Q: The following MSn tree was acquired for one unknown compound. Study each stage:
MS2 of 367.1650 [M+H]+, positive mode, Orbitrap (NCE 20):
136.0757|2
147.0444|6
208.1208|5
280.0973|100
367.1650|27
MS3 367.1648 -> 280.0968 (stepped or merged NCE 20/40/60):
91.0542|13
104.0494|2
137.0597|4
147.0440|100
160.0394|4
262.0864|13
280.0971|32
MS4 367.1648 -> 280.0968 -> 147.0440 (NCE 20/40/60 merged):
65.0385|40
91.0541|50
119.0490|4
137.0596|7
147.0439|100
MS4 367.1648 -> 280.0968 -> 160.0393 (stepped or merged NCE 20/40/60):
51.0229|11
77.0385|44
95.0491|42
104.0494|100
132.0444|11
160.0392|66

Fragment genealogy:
C21H23N2O4+ -(C4H9NO)-> C17H14NO3+ -(C8H7NO)-> C9H7O2+
C21H23N2O4+ -(C4H9NO)-> C17H14NO3+ -(C8H8O)-> C9H6NO2+
1. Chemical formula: C21H22N2O4
2. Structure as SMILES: Cc1c(NC(=O)c2ccc3c(c2)CCO3)cccc1C(=O)N1CCOCC1
